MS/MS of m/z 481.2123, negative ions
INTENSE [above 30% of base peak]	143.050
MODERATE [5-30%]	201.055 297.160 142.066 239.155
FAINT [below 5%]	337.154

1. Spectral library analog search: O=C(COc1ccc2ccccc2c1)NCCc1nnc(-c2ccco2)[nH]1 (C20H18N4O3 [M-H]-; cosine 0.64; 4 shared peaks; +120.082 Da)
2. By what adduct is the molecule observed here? [M-H]-
3. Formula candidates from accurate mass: C16H33F3N4O9 (-0.8 ppm), C28H32F2N2OS (-1.6 ppm), C30H30N2O4 (-2.0 ppm); 117 CHNOPSFCl formulas within 5 ppm
4. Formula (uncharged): C30H30N2O4
5. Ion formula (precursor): C30H29N2O4-
6. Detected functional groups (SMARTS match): amide; benzene ring
7. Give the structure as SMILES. c1cccc2ccc(OCC(=O)NC3CCCCC3NC(=O)COc3ccc4ccccc4c3)cc12
8. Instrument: Orbitrap ID-X
9. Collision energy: merged NCE 20/30/60
